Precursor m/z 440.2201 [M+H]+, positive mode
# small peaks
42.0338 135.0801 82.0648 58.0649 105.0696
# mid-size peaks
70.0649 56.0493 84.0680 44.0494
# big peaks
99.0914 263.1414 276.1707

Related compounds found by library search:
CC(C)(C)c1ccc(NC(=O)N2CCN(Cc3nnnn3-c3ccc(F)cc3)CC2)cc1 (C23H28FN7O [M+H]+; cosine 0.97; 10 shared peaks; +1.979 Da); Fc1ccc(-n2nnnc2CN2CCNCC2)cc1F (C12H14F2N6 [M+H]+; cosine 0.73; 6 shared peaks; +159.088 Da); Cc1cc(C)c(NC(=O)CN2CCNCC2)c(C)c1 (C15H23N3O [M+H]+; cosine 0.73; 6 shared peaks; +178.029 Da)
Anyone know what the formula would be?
C22H26FN7O2
Which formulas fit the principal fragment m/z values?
276.1707 C15H22N3O2+; 263.1414 C12H16FN6+; 99.0914 C5H11N2+
What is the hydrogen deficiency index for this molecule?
13
Structural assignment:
COc1ccc(CCNC(=O)N2CCN(Cc3nnnn3-c3cccc(F)c3)CC2)cc1
MS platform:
Orbitrap ID-X, MSn scans merged into one pseudo-MS2
Energy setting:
merged NCE 15/20/40/60
